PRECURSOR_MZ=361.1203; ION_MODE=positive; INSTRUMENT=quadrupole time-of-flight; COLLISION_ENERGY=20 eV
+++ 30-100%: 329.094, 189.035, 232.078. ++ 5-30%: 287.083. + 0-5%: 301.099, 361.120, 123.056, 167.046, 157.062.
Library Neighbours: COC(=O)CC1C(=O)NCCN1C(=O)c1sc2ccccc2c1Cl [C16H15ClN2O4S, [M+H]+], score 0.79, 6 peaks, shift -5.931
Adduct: [M+H]+
Formula: C18H17FN2O5
Precursor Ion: C18H18FN2O5+
Neutral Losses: CH4O (methanol) to 329.094
Smiles: COC(=O)CC1C(=O)NCCN1C(=O)c1ccc(-c2ccc(F)cc2)o1
